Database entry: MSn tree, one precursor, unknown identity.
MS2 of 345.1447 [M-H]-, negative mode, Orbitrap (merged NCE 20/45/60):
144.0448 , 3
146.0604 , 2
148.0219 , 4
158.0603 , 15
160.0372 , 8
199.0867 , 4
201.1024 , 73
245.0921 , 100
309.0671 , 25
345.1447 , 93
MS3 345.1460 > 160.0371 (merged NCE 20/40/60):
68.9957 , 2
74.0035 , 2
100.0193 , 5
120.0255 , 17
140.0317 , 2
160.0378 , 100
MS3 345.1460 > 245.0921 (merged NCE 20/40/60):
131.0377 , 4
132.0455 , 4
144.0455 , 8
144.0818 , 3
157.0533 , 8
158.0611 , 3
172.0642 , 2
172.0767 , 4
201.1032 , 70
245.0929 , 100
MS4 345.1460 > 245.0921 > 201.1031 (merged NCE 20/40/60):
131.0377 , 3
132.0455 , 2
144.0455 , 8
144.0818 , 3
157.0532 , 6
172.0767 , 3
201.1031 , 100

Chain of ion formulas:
C18H21N2O5- -(C5H8O2)-> C13H13N2O3- -(CO2)-> C12H13N2O-
Give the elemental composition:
C18H22N2O5
Structure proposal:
CC(C)(C)OC(=O)N1CCC2(CC1)C(=O)Nc1ccc(C(=O)O)cc12
